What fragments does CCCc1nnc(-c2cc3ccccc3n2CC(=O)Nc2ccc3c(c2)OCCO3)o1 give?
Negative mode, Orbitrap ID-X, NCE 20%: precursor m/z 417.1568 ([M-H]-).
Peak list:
large (above 30% of base peak): 347.114 [C19H15N4O3-],417.156 [C23H21N4O4-] | small (below 5%): 142.065,226.098 [C13H12N3O-],240.113 [C14H14N3O-],332.103
